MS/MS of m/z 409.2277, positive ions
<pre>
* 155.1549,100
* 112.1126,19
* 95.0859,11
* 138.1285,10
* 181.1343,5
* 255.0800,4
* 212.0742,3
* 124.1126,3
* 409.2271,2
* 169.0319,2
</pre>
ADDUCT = [M+H]+
FORMULA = C20H32N4O3S
FRAGMENTS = 155.1549 C9H19N2+, 112.1126 C7H14N+, 95.0859 C7H11+
SMILES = CC(NC(=O)N1CCCC12CCN(C)CC2)c1cccc(S(=O)(=O)N(C)C)c1
INSTRUMENT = Bruker timsTOF Pro 2
COLLISION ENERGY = 40 eV
CCS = 192.1
